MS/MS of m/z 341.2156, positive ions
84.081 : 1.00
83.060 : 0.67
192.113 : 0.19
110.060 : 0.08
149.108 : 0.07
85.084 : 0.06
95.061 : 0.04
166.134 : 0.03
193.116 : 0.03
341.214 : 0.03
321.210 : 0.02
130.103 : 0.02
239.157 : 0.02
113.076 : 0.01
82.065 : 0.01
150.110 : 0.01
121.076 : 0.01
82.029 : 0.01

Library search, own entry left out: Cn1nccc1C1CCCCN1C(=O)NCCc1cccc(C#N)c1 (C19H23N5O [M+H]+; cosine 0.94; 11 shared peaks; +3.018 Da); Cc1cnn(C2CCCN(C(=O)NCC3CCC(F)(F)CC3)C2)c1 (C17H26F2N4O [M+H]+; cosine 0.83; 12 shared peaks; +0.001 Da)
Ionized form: [M+H]+
Possible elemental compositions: C17H26F2N4O (+2.5 ppm), C19H32O3S (+3.3 ppm), C16H30F2O5 (+6.4 ppm); 26 CHNOPSFCl formulas within 10 ppm
Which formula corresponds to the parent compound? C17H26F2N4O
Hallmark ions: 84.081 = tetrahydropyridinium (piperidine type)
Give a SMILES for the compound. Cn1nccc1C1CCCCN1C(=O)NCC1CCC(F)(F)CC1
Instrument: Bruker timsTOF Pro 2
Which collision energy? 40 eV
CCS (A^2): 182.1
